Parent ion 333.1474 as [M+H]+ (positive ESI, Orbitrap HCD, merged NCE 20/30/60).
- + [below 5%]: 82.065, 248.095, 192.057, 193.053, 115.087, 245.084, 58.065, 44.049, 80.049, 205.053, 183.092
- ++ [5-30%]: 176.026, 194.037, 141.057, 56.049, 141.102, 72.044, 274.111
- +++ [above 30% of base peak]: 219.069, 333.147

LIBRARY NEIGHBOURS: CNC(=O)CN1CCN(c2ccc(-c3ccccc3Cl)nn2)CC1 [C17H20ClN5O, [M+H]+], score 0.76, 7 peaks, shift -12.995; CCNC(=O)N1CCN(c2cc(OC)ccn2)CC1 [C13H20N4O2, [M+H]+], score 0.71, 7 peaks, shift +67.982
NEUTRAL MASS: 332.1404
FORMULA: C17H21ClN4O
FRAGMENTS: 274.111 C15H17ClN3+; 219.069 C12H12ClN2+; 176.026 C10H7ClN+; 141.102 C7H13N2O+; 141.057 C10H7N+; 82.065 C5H8N+; 72.044 C3H6NO+; 56.049 C3H6N+
SMILES: CNC(=O)CN1CCN(c2ccc3ccc(Cl)c(C)c3n2)CC1
